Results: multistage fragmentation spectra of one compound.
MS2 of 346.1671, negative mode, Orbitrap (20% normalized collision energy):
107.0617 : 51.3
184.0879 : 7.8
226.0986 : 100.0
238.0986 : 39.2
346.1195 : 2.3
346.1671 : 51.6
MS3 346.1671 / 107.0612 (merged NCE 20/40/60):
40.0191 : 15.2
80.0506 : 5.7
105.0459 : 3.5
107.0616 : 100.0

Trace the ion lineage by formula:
C20H20N5O-, minus C14H13N3O gives C6H7N2-
1. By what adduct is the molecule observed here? [M-H]-
2. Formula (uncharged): C20H21N5O
3. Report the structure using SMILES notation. Cc1cccc(-c2nnc3n2CC(C(=O)Nc2cc(C)ccn2)CC3)c1
